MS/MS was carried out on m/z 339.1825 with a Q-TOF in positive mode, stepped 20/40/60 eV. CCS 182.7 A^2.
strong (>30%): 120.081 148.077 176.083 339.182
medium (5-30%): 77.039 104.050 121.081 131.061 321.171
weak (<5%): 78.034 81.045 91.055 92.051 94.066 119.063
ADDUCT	[M+H]+
FORMULA	C19H22N4O2
NEUTRAL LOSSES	H2O (water) to 321.171
DIAGNOSTIC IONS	91.055 = benzyl/tropylium, 77.039 = phenyl
SMILES	C1CCCN1c1ccc(C(=O)N2CCC(C)c3cccc(O)c32)nn1
NAME	4-methyl-1-[6-(pyrrolidin-1-yl)pyridazine-3-carbonyl]-1,2,3,4-tetrahydroquinolin-8-ol
